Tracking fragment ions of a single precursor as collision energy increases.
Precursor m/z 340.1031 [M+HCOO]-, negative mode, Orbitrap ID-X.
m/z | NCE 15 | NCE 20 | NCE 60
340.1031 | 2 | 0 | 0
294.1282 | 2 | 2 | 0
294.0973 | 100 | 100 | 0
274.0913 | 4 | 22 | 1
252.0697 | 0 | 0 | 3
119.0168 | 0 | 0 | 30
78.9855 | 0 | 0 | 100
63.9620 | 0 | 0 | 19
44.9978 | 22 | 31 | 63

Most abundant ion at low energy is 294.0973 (C12H18F2NO3S-); at high energy it is 78.9855 (CH3O2S-).
Fragments: 294.0973 C12H18F2NO3S-, 274.0913 C12H17FNO3S-, 119.0168 C4H7O2S-, 78.9855 CH3O2S-, 63.9620 O2S-
Formula: C12H19F2NO3S
Smiles: CS(=O)(=O)C1(CNC(=O)C2CCCC(F)(F)C2)CC1
